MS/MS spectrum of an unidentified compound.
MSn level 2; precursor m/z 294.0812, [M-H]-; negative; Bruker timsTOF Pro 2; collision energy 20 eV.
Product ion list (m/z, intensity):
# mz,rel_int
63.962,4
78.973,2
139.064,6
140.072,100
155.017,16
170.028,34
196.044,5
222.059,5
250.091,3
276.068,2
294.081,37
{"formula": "C14H17NO4S", "smiles": "c1cccc(CS(=O)(=O)NC2CC2C2CC2C(=O)O)c1"}
